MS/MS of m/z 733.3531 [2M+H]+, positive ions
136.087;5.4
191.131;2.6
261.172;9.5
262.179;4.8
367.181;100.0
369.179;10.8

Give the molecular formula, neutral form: C17H26N4O3S
State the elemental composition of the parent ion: C34H53N8O6S2+
What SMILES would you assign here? CC(C)(C(=O)N1CCC(c2nncn2C2CC2)CC1)S(=O)(=O)C1CC1
Proposed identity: 2-(cyclopropanesulfonyl)-1-[4-(4-cyclopropyl-4H-1,2,4-triazol-3-yl)piperidin-1-yl]-2-methylpropan-1-one
MS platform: Bruker timsTOF Pro 2
CE: 20/40/60 eV combined
CCS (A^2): 253.6
